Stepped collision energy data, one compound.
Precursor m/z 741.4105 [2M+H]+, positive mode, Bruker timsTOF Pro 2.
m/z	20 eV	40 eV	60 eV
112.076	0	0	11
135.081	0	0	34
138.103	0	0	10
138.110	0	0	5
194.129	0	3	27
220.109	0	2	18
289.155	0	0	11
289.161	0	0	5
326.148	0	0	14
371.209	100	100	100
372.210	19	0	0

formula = C20H26N4O3
smiles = CCN1C(=O)CC(C(=O)NCc2cc(C)cc(OC)c2)C1c1nccn1C
